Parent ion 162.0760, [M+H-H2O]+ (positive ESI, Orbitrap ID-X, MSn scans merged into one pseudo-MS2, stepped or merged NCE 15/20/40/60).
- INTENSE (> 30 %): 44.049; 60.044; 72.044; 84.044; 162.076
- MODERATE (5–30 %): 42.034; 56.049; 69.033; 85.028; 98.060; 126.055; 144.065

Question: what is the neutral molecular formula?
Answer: C6H13NO5
Question: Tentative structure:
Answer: NC(C(O)C=O)C(O)C(O)CO
Question: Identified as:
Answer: Kanosamine
